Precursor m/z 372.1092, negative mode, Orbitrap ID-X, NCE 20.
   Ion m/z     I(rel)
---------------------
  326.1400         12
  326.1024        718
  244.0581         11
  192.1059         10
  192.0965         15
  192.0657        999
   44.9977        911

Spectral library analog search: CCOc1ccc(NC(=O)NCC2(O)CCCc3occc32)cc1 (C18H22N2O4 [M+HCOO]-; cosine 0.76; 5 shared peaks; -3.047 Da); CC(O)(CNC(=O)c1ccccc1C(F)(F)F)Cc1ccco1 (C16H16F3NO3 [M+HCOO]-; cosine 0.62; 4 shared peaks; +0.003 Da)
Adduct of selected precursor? [M+HCOO]-
Monoisotopic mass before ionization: 327.1107
Possible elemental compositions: C9H19FN5O5P (+0.7 ppm), C18H17NO5 (+1.0 ppm), C13H17F4NO4 (+5.0 ppm); 22 CHNOPSFCl formulas within 5 ppm
Suggest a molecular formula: C18H17NO5
Molecular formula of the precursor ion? C19H18NO7-
Translate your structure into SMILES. COc1cccc(C(=O)NCC(O)c2ccc(-c3ccco3)o2)c1
